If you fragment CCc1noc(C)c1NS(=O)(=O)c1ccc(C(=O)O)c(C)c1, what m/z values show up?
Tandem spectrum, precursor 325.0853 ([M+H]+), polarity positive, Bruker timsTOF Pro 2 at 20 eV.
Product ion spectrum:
+++, >30%: 126.080 [C6H10N2O+] | ++, 5-30%: 109.053 [C6H7NO+],110.061 [C6H8NO+],125.072 [C6H9N2O+],135.045 [C8H7O2+],183.012 [C8H7O3S+],307.075 [C14H15N2O4S+],325.086 [C14H17N2O5S+]
